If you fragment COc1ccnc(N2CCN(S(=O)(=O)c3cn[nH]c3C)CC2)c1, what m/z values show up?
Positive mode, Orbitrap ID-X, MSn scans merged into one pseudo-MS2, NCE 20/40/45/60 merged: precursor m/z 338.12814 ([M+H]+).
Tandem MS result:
125.07086=100 [C6H9N2O+] 338.12845=87 [C14H20N5O3S+] 137.07092=56 [C7H9N2O+] 124.06311=34 [C6H8N2O+] 151.08662=19 [C8H11N2O+] 126.05490=15 149.07099=9 [C8H9N2O+] 163.08669=9 [C9H11N2O+] 93.02093=7 [C5H3NO+] 95.06029=6 [C5H7N2+] 138.07875=5 [C7H10N2O+] 82.05256=5 [C4H6N2+] 192.11337=4 [C10H14N3O+] 194.12896=3 [C10H16N3O+] 106.05252=3 [C6H6N2+] 145.00665=3 [C4H5N2O2S+]
